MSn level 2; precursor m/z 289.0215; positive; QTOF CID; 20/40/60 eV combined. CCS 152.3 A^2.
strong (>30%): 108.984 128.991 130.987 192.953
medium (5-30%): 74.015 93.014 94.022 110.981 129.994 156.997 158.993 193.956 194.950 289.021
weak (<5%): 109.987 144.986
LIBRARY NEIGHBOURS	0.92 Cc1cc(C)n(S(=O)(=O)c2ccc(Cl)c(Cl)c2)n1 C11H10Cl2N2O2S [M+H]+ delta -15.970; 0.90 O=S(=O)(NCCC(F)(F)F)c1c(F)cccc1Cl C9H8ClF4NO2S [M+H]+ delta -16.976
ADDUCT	[M+H-CH3OH]+
CANDIDATE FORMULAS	C12H14ClFN2O3S (+2.1 ppm), C13H15ClFO4P (+7.5 ppm), C16H5F5N2 (+9.8 ppm); 96 CHNOPSFCl formulas within 10 ppm
FORMULA	C12H14ClFN2O3S
SMILES	COCCN(CCC#N)S(=O)(=O)c1cccc(Cl)c1F
